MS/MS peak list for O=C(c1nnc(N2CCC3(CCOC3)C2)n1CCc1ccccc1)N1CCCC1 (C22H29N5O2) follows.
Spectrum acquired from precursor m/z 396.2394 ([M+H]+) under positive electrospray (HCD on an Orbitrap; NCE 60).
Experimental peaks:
low abundance [<5%]: 221.1039 [C10H13N4O2+] / 95.0492 [C6H7O+] / 81.0698 [C6H9+] / 77.0386 [C6H5+] / 70.0651 [C4H8N+]
less abundant [5-30%]: 292.1775 [C14H22N5O2+] / 194.1040 [C8H12N5O+] / 141.0408 / 103.0542 [C8H7+] / 79.0542 [C6H7+] / 72.0807 [C4H10N+]
abundant [>30%]: 239.1143 / 105.0699 [C8H9+]
